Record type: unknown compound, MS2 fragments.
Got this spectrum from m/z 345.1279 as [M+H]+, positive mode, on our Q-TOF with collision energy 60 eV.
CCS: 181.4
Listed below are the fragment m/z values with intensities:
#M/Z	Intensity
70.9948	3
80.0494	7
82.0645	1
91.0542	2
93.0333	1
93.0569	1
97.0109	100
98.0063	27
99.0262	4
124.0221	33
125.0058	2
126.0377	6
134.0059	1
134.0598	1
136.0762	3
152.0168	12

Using [M+H]+, the arithmetic 345.1279 - 1.0073 gives 344.1206 Da for M.
formula_candidates=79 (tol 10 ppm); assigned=C18H20N2O3S; error=+3.4 ppm; rdbe=10
Diagnostic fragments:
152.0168 C7H6NOS+, loss of C11H15NO2
136.0762 C8H10NO+, loss of C10H11NO2S
126.0377 C6H8NS+, loss of C12H13NO3
124.0221 C6H6NS+, loss of C12H15NO3
98.0063 C4H4NS+, loss of C14H17NO3
80.0494 C5H6N+, loss of C13H15NO3S
Product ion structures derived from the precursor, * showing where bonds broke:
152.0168 *C(=O)c1scnc1C1CC1
126.0377 *c1scnc1C1CC1
124.0221 *c1scnc1C1CC1
With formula C18H20N2O3S, the structure that explains the spectrum is O=C(Nc1ccc(OCC2CCOC2)cc1)c1scnc1C1CC1.
